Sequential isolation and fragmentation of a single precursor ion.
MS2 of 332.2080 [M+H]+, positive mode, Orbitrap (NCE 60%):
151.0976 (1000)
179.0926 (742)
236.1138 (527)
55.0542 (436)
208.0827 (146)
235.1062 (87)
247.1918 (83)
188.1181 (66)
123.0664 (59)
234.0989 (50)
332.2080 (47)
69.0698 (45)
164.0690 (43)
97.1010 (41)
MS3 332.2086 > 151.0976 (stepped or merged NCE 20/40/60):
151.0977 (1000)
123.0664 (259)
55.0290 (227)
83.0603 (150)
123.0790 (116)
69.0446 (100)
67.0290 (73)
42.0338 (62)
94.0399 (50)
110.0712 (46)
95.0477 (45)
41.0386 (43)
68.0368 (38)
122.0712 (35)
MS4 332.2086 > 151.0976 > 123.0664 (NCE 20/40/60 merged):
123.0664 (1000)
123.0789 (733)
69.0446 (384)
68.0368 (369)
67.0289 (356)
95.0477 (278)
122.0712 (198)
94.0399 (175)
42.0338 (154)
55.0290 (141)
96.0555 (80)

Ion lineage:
C17H26N5O2+ -(C10H15NO2)-> C7H11N4+ -(C2H4)-> C5H7N4+
Q: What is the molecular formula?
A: C17H25N5O2
Q: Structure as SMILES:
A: CC1CCC(N2CCCn3c2nc2c3c(=O)n(C)c(=O)n2C)CC1
